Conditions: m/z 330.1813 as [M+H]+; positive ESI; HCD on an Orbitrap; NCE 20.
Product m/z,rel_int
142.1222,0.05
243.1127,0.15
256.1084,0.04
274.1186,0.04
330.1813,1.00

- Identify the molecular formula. C18H23N3O3
- Proposed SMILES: O=C(NCCCCN1CCOCC1)c1cc(=O)c2ccccc2[nH]1
